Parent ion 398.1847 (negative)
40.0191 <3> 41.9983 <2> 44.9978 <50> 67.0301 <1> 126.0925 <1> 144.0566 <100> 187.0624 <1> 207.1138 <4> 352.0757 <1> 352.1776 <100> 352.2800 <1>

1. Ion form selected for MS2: [M+HCOO]-
2. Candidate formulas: C13H29Cl2N7 (+1.0 ppm), C18H28ClN3O2 (-1.4 ppm), C15H31NO6S (-2.0 ppm), C19H23N5O2 (+3.7 ppm), C14H29FN3O4P (-4.2 ppm); 16 CHNOPSFCl formulas within 5 ppm
3. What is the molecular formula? C19H23N5O2
4. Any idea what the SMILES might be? O=C(NC1CCN(C2CCCCC2)C1=O)c1ccnc(-c2ncc[nH]2)c1
5. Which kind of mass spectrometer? Orbitrap ID-X, MSn scans merged into one pseudo-MS2
6. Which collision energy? NCE 15/20/40/60 merged
